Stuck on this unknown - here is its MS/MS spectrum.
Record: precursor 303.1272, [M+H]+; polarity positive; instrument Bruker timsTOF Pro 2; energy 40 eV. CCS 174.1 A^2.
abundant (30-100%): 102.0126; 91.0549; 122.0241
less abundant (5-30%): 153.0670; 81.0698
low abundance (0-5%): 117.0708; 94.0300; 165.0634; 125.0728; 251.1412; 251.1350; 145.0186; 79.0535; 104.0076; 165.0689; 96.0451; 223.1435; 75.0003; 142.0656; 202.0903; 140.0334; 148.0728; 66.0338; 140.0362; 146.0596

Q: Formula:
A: C15H18N4OS
Q: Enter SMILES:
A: O=C(Nc1nncs1)NC(c1ccccc1)C1CCCC1
